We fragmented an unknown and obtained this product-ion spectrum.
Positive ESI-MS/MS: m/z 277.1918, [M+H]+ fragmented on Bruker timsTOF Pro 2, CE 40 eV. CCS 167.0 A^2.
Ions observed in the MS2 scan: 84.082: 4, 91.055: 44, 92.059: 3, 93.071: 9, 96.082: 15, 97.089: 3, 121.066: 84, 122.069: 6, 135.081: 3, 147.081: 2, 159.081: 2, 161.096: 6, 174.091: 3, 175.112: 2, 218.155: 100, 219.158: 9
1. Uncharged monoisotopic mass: 276.1838
2. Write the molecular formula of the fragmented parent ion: C16H25N2O2+
3. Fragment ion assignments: 218.155 C14H20NO+; 161.096 C11H13O+; 121.066 C8H9O+; 96.082 C6H10N+; 93.071 C7H9+; 91.055 C7H7+; 84.082 C5H10N+
4. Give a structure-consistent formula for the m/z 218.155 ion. C14H20NO+
5. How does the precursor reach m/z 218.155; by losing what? C2H5NO
6. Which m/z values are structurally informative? 91.055 = benzyl/tropylium; 84.082 = tetrahydropyridinium (piperidine type)
7. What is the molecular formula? C16H24N2O2
8. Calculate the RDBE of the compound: 6
9. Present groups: amide; methoxy; tertiary amine; benzene ring; piperidine
10. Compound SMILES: COc1ccccc1CC1CCCN(CCC(N)=O)C1
11. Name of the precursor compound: 3-{3-[(2-methoxyphenyl)methyl]piperidin-1-yl}propanamide
